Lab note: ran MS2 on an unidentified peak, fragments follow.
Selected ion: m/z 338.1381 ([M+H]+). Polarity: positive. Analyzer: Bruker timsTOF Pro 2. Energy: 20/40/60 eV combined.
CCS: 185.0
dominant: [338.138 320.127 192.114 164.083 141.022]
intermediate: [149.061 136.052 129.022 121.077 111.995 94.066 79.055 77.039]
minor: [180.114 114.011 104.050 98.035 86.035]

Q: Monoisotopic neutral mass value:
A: 337.1306
Q: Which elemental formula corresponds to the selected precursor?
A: C15H21ClN5O2+
Q: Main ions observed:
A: 320.127 C15H19ClN5O+; 141.022 C6H6ClN2+; 111.995 C5H3ClN+
Q: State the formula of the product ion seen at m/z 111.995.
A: C5H3ClN+
Q: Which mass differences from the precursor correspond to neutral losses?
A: H2O (water) to 320.127
Q: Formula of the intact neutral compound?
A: C15H20ClN5O2
Q: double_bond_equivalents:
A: 8
Q: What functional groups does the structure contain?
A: alcohol, aniline nitrogen, pyridine, aryl chloride
Q: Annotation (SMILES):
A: CCn1c(C2CC(O)C(CNc3ccc(Cl)cn3)C2)n[nH]c1=O
